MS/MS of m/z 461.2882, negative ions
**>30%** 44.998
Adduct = [M+HCOO]-
Neutral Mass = 416.2900
Formula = C22H36N6O2
Name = 1-{4-[3-(azepan-1-yl)-3-oxopropyl]-5-cyclopentyl-4H-1,2,4-triazol-3-yl}piperidine-4-carboxamide
Smiles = NC(=O)C1CCN(c2nnc(C3CCCC3)n2CCC(=O)N2CCCCCC2)CC1
Instrument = Orbitrap ID-X
Collision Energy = NCE 15%
